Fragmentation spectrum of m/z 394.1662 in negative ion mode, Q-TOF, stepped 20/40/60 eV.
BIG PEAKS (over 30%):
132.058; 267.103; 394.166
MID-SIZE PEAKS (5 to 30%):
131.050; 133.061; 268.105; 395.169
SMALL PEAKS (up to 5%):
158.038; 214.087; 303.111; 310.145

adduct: [M-H]-
precursor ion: C23H24NO5-
formula: C23H25NO5
smiles: c1cccc(COc2ccc(C3CC3C(=O)N3CCOC(CC(=O)O)C3)cc2)c1
